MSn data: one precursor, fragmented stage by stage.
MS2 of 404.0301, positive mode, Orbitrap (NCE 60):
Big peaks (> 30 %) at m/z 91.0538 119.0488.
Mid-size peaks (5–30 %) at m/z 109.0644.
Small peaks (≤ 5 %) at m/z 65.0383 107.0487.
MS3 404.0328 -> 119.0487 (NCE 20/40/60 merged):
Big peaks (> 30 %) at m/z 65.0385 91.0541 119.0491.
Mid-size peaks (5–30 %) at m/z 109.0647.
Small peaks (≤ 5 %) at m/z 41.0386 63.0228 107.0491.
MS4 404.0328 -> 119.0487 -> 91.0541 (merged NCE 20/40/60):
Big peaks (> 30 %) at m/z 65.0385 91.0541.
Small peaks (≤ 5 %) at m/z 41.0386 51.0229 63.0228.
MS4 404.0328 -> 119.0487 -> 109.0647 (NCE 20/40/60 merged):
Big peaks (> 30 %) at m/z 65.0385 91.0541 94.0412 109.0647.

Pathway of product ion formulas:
C19H19BrNO2S+ -(C11H12BrNOS)-> C8H7O+ -(CO)-> C7H7+
Adduct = [M+H]+
Formula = C19H18BrNO2S
Smiles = Cc1ccccc1C(=O)Oc1ccc(Br)cc1C(=S)N1CCCC1
